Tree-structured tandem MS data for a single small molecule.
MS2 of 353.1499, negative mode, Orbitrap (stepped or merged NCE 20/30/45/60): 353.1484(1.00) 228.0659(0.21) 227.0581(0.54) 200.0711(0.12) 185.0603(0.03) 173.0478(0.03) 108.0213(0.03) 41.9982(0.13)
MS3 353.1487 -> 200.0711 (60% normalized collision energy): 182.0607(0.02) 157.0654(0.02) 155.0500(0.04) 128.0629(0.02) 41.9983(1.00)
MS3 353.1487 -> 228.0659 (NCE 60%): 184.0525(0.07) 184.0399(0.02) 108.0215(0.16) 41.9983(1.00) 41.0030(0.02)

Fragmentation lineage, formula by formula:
C20H21N2O4- -(C8H11NO2)-> C12H10NO2-
C20H21N2O4- -(C7H11NO)-> C13H10NO3-
Adduct	[M-H]-
Formula	C20H22N2O4
Class	Benzene and substituted derivatives / Biphenyls and derivatives
Smiles	NC(=O)c1cccc(-c2cc(OC(=O)NC3CCCCC3)ccc2O)c1
